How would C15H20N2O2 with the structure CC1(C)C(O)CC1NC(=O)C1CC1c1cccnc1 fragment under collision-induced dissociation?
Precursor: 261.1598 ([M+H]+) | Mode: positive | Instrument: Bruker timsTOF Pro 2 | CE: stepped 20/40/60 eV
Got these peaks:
**large [over 30%]** 118.0655 [C8H8N+]	261.1608 [C15H21N2O2+]
**medium [5 to 30%]** 91.0548 [C7H7+]	117.0578 [C8H7N+]	146.0608 [C9H8NO+]	189.1034 [C11H13N2O+]
**small [up to 5%]** 217.1344 [C13H17N2O+]
